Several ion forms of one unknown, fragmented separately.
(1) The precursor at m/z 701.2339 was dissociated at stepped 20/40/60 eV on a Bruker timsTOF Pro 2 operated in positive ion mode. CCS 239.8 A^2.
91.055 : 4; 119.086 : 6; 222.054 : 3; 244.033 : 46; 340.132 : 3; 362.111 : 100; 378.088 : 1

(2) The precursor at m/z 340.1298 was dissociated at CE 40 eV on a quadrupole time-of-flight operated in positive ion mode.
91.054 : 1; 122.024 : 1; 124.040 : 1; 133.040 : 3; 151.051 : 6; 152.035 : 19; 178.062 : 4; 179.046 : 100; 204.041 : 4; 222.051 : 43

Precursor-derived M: 339.1223 from 701.2339 as [2M+Na]+; 339.1225 from 340.1298 as [M+H]+.
Which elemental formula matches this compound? C18H17N3O4
What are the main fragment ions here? from the [2M+Na]+ precursor, 362.111 C18H17N3NaO4+, 244.033 C9H7N3NaO4+, 119.086 C9H11+, 91.055 C7H7+
Which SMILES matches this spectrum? CCC(OC(=O)c1cnc2c(c1)c(=O)[nH]c(=O)n2C)c1ccccc1
